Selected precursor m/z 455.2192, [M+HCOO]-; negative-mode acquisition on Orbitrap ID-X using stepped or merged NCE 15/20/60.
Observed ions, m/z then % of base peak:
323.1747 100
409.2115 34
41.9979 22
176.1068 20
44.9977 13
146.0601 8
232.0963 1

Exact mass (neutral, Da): 410.2206. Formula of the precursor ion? C25H31N2O6-. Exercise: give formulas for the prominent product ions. 409.2115 C24H29N2O4-, 44.9977 CHO2-, 41.9979 CNO-. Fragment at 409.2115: C24H29N2O4-. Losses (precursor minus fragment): CH2O2 (formic acid from the adduct) to 409.2115. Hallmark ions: 41.9979 = cyanate. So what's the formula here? C24H30N2O4. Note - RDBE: 11. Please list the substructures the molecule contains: ester, amide, methoxy, benzene ring. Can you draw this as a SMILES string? COC(=O)CCNC(=O)C(Cc1ccccc1)NC(=O)c1ccc(C(C)(C)C)cc1.
